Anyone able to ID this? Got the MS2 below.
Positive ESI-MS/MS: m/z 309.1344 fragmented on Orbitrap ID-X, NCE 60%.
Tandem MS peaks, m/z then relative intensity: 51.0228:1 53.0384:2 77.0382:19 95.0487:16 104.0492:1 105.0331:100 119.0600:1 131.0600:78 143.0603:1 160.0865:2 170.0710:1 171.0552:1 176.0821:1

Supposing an [M+H]+ ion, M works out to 309.1344 - 1.0073 = 308.1271 Da.
We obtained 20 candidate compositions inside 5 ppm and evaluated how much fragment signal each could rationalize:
C17H16N4O2 -0.7 ppm, 100%
C8H18FN8O2P -1.0 ppm, 65%
C16H20O6 +3.7 ppm, 62%
C10H13FN10O +4.3 ppm, 100%
C14H17FN4O3 -4.4 ppm, 100%
Rather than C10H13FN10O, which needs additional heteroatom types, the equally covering C17H16N4O2 is selected (-0.7 ppm, RDBE 12).
Key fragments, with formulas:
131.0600 C8H7N2+, loss of C9H10N2O2
105.0331 C7H5O+, loss of C10H12N4O; benzoyl
77.0382 C6H5+, loss of C11H12N4O2; phenyl
Pretty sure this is c1cccc2c1nc(CNC(=O)c1ccccc1)n2CC(N)=O - formula checks out as C17H16N4O2.
